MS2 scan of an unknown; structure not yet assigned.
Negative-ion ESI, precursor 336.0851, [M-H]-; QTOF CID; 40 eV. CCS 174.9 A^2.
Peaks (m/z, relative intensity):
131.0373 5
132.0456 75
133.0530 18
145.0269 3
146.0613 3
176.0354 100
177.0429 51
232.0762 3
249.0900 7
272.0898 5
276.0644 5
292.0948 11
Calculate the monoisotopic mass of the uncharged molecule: 337.0926. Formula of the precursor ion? C17H13F3NO3-. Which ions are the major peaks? 292.0948 C16H13F3NO-, 276.0644 C15H9F3NO-, 272.0898 C16H12F2NO-, 177.0429 C9H7NO3-, 176.0354 C9H6NO3-, 133.0530 C8H7NO-, 132.0456 C8H6NO-, 131.0373 C8H5NO-. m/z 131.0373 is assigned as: C8H5NO-. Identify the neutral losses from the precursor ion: CO2 (carbon dioxide) to 292.0948. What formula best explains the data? C17H14F3NO3. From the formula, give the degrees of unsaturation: 10. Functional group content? ester, benzene ring, pyridine, trifluoromethyl. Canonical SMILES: O=C(OCc1cccc(C(F)(F)F)c1)c1cc2c([nH]c1=O)CCC2.
